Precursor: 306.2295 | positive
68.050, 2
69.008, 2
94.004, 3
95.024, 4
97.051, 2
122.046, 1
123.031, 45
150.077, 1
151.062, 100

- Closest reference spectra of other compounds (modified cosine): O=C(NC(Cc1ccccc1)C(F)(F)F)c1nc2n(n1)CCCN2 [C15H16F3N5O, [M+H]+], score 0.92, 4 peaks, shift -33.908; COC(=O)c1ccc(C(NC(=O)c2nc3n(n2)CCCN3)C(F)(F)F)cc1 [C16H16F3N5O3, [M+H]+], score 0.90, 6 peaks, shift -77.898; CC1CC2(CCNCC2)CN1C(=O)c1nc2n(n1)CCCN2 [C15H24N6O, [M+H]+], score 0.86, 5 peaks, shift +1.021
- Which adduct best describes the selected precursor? [M+H]+
- Theoretical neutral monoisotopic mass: 305.2216
- What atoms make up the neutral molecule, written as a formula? C16H27N5O
- Assign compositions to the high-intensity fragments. 151.062 C6H7N4O+, 123.031 C4H3N4O+
- Unsaturation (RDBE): 6
- SMILES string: C1(CCC)(CCC)CCCN1C(=O)c1nc2n(n1)CCCN2
- MS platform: Bruker timsTOF Pro 2
- CE: 60 eV
- Collision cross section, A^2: 176.0
